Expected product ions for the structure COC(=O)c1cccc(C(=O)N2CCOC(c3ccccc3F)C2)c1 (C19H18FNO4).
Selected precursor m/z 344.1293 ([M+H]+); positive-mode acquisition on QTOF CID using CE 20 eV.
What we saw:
163.0397 (100), 344.1299 (79), 207.0660 (41), 312.1037 (34), 164.0878 (10), 330.1139 (4), 135.0468 (3), 326.1196 (2)
Ion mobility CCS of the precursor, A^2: 180.5
